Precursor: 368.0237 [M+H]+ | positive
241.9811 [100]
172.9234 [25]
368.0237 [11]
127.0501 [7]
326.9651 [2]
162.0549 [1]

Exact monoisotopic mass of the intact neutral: 367.0168. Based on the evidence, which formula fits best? C14H14BrN3O4. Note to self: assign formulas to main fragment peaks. 241.9811 C9H9BrNO2+, 172.9234 C5H2BrO2+, 127.0501 C5H7N2O2+. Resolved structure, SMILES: o1c(Br)ccc1C(=O)N1CCC(Oc2nccnc2OC)C1. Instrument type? Orbitrap ID-X. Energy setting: NCE 15%.
